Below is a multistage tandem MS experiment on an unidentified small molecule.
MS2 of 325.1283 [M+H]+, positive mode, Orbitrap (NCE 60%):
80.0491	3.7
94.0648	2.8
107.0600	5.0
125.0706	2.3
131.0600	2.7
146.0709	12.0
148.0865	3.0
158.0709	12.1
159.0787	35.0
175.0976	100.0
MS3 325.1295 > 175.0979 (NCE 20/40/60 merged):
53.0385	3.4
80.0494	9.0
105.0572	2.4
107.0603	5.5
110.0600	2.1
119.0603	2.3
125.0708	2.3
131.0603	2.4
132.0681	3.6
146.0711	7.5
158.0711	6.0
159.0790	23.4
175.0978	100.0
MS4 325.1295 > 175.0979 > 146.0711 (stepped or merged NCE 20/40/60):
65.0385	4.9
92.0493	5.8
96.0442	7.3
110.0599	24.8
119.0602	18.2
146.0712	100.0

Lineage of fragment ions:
C17H17N4O3+ -(C8H6O3)-> C9H11N4+ -(CH3N)-> C8H8N3+
formula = C17H16N4O3
smiles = COc1ccc(O)c(C(=O)NCc2ccc(-n3ccnc3)nc2)c1
